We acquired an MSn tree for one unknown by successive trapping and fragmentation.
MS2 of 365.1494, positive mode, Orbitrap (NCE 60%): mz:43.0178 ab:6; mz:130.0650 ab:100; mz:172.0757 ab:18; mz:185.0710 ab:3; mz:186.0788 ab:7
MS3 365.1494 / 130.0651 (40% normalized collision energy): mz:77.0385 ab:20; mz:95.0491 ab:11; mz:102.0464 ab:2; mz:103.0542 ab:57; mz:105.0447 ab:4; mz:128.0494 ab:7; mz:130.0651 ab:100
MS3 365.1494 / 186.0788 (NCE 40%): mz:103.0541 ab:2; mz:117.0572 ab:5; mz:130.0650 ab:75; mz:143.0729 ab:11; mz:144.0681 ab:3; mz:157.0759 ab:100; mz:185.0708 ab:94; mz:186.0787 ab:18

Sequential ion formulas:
C21H21N2O4+, minus C12H13NO4 gives C9H8N+
C21H21N2O4+, minus C10H11O3 gives C11H10N2O+
Ion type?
[M+H]+
Neutral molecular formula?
C21H20N2O4
Structure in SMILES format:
C(C(=O)NC(Cc1ccccc1)C(=O)O)n1cc(C(C)=O)c2ccccc21
Q: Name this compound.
EiM08-11072
